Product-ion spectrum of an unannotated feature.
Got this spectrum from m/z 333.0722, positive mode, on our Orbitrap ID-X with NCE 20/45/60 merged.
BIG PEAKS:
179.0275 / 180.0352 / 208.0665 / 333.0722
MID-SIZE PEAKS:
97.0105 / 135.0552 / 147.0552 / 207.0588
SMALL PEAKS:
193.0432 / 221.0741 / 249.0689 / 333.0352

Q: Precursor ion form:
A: [M+H]+
Q: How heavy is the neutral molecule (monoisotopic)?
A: 332.0653
Q: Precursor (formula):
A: C16H17N2O2S2+
Q: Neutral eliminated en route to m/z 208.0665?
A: C6H5OS
Q: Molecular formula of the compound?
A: C16H16N2O2S2
Q: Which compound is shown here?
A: 2-[(5-ethoxy-1-methyl-1H-benzimidazol-2-yl)sulfanyl]-1-(2-thienyl)ethanone
Q: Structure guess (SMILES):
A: CCOc1ccc2c(c1)nc(SCC(=O)c1cccs1)n2C
